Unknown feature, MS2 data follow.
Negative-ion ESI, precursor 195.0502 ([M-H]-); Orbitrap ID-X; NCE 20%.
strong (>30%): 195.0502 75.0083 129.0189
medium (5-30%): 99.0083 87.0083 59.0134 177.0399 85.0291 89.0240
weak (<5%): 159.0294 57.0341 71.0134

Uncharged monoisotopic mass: 196.0583
Elemental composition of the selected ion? C6H11O7-
For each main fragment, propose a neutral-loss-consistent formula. 129.0189 C5H5O4-; 99.0083 C4H3O3-; 75.0083 C2H3O3-
m/z 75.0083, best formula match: C2H3O3-
Proposed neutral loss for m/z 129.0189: CH6O3
Any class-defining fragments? 59.0134 = acetate or sugar cross-ring ion
Assigned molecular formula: C6H12O7
What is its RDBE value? 1
Class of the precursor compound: Carbohydrates and carbohydrate conjugates
Biosynthetic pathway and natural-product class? Carbohydrates > Saccharides
Moieties: carboxylic acid; alcohol
Substance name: gluconic acid
Which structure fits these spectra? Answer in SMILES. O=C(O)C(O)C(O)C(O)C(O)CO
